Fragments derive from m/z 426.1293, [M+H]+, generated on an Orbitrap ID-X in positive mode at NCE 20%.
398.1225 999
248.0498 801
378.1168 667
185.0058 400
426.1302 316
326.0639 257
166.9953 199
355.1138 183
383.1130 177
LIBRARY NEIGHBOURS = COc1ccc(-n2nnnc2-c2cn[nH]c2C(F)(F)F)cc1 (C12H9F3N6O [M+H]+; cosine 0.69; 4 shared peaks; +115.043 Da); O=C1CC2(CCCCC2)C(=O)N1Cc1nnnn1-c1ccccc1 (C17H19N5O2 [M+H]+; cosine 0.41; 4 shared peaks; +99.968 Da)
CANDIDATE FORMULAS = C20H14F3N7O (+2.0 ppm), C11H25FN3O11P (+2.2 ppm), C20H22F3N3S2 (+3.1 ppm), C17H21ClFN7OS (+4.6 ppm); 109 CHNOPSFCl formulas within 5 ppm
FORMULA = C20H14F3N7O
RDBE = 16
NAME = 4-[5-[1-(4-methylphenyl)-1H-tetraazol-5-yl]-4-(trifluoromethyl)-2-pyrimidinyl]benzamide
SMILES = FC(F)(F)c1nc(-c2ccc(C(N)=O)cc2)ncc1-c1nnnn1-c1ccc(C)cc1
